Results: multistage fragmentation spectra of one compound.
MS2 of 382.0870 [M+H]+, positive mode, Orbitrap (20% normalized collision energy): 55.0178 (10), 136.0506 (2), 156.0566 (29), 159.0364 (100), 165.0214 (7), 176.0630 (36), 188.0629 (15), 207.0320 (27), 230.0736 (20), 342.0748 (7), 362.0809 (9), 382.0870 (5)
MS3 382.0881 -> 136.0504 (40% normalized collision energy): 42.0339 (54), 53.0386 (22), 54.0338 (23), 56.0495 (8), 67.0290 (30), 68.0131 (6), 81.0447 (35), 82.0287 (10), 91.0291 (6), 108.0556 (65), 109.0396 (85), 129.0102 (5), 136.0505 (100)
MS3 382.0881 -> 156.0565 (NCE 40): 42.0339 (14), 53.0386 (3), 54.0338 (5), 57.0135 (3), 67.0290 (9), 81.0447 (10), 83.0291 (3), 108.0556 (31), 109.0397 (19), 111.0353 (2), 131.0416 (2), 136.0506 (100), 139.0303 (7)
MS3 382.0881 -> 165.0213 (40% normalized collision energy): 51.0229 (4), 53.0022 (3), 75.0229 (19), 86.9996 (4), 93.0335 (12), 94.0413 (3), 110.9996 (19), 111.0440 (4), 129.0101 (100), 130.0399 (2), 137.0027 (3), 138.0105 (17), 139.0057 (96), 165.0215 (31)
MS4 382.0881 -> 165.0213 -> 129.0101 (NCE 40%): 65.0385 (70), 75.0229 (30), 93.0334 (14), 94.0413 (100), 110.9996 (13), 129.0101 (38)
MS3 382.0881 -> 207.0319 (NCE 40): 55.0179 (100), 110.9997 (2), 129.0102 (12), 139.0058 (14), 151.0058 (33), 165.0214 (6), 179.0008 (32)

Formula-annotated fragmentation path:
C16H15ClF2N5O2+ -(C10H9ClF2N2O)-> C6H6N3O+
C16H15ClF2N5O2+ -(C10H8ClFN2O)-> C6H7FN3O+
C16H15ClF2N5O2+ -(C8H9F2N3O2)-> C8H6ClN2+
C16H15ClF2N5O2+ -(C6H7F2N3O)-> C10H8ClN2O+
Q: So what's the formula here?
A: C16H14ClF2N5O2
Q: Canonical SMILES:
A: Cn1cc(C(=O)NCCc2nc(-c3ccc(Cl)cc3)no2)c(C(F)F)n1
